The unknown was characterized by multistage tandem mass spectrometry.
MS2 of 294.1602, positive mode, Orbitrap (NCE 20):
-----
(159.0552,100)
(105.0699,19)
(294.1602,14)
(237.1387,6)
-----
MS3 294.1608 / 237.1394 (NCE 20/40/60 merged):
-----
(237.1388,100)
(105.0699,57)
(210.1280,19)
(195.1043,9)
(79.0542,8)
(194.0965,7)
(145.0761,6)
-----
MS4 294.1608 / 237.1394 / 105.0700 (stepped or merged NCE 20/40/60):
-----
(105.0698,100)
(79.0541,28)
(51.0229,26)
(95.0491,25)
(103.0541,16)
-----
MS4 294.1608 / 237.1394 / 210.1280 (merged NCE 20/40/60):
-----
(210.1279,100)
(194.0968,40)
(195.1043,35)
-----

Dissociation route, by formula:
C18H20N3O+, minus C2H3NO gives C16H17N2+, minus C8H8N2 gives C8H9+
C18H20N3O+, minus C2H3NO gives C16H17N2+, minus CHN gives C15H16N+
What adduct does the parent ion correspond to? [M+H]+. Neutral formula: C18H19N3O. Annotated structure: c1cc(C)cc2c(C(=O)N(C)Cc3cccc(C)c3)cnn12.
